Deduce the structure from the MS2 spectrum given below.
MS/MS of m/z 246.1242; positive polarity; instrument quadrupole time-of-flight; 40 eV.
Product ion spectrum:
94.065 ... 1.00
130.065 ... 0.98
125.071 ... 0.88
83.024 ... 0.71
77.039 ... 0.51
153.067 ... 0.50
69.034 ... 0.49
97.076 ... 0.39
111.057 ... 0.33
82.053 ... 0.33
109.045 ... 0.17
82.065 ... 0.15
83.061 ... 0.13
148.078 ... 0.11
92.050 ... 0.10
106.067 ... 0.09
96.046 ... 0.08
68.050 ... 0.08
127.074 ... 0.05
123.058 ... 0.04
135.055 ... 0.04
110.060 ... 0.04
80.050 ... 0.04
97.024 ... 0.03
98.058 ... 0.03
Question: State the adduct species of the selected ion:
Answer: [M+H]+
Question: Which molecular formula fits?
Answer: C13H15N3O2
Question: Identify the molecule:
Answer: 4-(3-methyl-1,2,4-oxadiazol-5-yl)-N-phenylbutanamide
Question: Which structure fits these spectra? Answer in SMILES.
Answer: Cc1noc(CCCC(=O)Nc2ccccc2)n1
